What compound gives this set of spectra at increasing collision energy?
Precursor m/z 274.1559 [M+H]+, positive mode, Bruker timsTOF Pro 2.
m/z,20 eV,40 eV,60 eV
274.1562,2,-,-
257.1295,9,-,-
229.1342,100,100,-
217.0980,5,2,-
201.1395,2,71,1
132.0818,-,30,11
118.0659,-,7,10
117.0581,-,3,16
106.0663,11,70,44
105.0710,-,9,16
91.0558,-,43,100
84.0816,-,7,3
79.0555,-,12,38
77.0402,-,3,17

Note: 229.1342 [C14H17N2O+] is the top peak at low CE, replaced by 91.0558 [C7H7+] once the energy is high.
FRAGMENTS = 229.1342 C14H17N2O+; 201.1395 C13H17N2+; 132.0818 C9H10N+; 117.0581 C8H7N+; 106.0663 C7H8N+; 91.0558 C7H7+; 79.0555 C6H7+; 77.0402 C6H5+
FORMULA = C15H19N3O2
SMILES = NC(C(=O)N1CCN(C2CC2)C(=O)C1)c1ccccc1
